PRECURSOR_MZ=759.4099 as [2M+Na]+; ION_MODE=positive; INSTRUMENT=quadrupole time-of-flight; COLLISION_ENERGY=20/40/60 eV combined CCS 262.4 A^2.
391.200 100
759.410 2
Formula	C22H28N2O3
Precursor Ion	C44H56N4NaO6+
Fragments	391.200 C22H28N2NaO3+
